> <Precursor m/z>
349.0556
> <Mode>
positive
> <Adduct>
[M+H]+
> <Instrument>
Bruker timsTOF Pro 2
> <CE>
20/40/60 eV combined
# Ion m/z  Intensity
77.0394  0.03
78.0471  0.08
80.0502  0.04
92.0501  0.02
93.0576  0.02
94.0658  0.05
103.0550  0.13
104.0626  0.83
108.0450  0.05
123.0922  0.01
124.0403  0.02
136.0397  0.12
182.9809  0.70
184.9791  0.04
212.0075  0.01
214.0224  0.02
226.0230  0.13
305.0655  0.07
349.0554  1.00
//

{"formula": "C16H17BrN2O2", "precursor_ion": "C16H18BrN2O2+", "fragments": "226.0230 C10H13BrN+; 182.9809 C8H8Br+; 104.0626 C8H8+", "diagnostic_ions": "77.0394 = phenyl", "smiles": "CN(CCc1ccc(Br)cc1)Cc1ncccc1C(=O)O"}
